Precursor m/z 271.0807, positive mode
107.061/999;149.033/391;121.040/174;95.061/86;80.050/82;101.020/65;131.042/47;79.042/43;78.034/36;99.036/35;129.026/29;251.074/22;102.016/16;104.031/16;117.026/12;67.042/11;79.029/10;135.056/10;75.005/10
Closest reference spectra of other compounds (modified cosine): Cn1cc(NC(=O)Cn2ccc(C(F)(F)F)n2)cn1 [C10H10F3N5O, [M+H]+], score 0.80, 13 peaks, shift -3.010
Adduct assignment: [M+H]+
Mass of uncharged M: 270.0728
Neutral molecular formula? C11H9F3N4O
Identify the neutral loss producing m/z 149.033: C6H6N2O
What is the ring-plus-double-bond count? 8
Connectivity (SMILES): FC(F)(F)c1ccn(CC(=O)Nc2cccnc2)n1
Which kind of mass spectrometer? Bruker timsTOF Pro 2
CE: 40 eV
CCS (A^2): 158.3
